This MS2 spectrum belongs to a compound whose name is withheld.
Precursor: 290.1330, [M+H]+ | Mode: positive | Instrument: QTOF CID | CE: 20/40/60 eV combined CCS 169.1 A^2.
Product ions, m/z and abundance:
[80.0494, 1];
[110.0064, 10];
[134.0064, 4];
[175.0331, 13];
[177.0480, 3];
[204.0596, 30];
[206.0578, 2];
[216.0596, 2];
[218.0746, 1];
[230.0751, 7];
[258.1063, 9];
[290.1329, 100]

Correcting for [M+H]+, the parent compound comes out at 290.1330 - 1.0073 = 289.1257 Da.
The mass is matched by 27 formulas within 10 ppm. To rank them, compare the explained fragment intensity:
C15H19N3OS +2.9 ppm, 93%
C8H16FN9S +8.2 ppm, 82%
C14H21ClFNO2 +4.3 ppm, 79%
C9H18F3N3O4 +2.7 ppm, 68%
Alternative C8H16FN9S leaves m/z 258.1063 unexplained; C15H19N3OS annotates it as C14H16N3S+.
Most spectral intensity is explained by C15H19N3OS; it sits at +2.9 ppm with RDBE 8.
The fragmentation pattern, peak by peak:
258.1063 C14H16N3S+, loss of methanol (CH4O)
230.0751 C12H12N3S+, loss of C3H8O
204.0596 C10H10N3S+, loss of C5H10O
175.0331 C9H7N2S+, loss of C6H13NO
Substructure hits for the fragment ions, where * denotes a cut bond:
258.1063 *C1CCN(c2cc(C)nc(-c3cccs3)n2)CC1
175.0331 *c1cc(C)nc(-c2cccs2)n1
The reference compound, COC1CCN(c2cc(C)nc(-c3cccs3)n2)CC1, has the formula C15H19N3OS.
